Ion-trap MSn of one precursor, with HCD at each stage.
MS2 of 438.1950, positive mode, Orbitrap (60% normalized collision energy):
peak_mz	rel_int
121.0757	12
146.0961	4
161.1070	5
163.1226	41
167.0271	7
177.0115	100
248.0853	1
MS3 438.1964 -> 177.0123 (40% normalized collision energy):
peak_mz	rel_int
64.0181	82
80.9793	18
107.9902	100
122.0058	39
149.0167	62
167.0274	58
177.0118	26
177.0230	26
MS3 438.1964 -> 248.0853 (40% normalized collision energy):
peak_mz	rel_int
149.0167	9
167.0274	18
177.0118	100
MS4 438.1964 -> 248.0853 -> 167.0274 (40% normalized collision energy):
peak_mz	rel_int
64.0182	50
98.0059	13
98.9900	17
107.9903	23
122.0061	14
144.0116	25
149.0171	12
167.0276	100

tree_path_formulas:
C23H28N5O2S+ -(C15H23N3O)-> C8H5N2OS+
C23H28N5O2S+ -(C11H14N2O)-> C12H14N3OS+
{"adduct": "[M+H]+", "formula": "C23H27N5O2S", "smiles": "CCCC(NC(=O)c1cnc2snc(C)c2c1)C(=O)Nc1cccc(N2CCCC2)c1", "name": "2-({3-methyl-[1,2]thiazolo[5,4-b]pyridin-5-yl}formamido)-N-[3-(pyrrolidin-1-yl)phenyl]pentanamide"}
